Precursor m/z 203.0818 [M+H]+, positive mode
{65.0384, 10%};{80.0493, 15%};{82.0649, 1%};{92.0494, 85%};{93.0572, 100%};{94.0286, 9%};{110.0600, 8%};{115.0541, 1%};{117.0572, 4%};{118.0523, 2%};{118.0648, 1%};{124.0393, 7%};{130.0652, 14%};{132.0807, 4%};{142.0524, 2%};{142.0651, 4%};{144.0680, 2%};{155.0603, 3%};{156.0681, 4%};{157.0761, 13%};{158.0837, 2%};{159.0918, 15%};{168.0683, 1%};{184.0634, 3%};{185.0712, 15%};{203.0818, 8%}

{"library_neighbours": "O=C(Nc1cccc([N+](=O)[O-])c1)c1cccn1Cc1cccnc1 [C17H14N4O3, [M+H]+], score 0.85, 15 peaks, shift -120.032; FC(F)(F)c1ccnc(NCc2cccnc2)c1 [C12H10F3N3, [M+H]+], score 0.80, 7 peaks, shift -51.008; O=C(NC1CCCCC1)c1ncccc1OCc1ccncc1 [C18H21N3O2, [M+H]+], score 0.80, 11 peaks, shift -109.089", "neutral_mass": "202.0742", "formula": "C11H10N2O2", "fragments": "185.0712 C11H9N2O+, 159.0918 C10H11N2+, 157.0761 C10H9N2+, 94.0286 C5H4NO+, 93.0572 C6H7N+, 92.0494 C6H6N+, 80.0493 C5H6N+, 65.0384 C5H5+", "smiles": "OC(=O)c1cccn1Cc1cccnc1", "instrument": "Orbitrap ID-X", "collision_energy": "45% (normalized)"}
